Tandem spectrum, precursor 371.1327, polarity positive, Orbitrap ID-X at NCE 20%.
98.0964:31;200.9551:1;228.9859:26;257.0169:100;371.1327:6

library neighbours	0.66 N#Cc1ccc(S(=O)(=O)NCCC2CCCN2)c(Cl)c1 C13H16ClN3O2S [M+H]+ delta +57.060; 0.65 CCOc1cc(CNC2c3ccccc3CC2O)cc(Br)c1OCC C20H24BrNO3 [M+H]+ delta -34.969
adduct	[M+H]+
formula	C17H27BrN2O2
rdbe	5
groups	secondary amine; benzene ring; piperidine; aryl bromide
smiles	CCOc1cc(CNCC2CCNCC2)cc(Br)c1OCC
